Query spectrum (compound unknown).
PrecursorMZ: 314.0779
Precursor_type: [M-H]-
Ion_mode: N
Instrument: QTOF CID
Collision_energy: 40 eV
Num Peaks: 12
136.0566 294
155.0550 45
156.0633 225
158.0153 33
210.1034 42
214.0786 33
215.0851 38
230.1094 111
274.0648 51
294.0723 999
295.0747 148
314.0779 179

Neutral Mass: 315.0853
Neutral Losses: FH (hydrogen fluoride) to 294.0723
Formula: C13H15F2N3O2S
Rdbe: 7
Smiles: Cc1cnn(C)c1S(=O)(=O)Nc1cccc(C(C)(F)F)c1
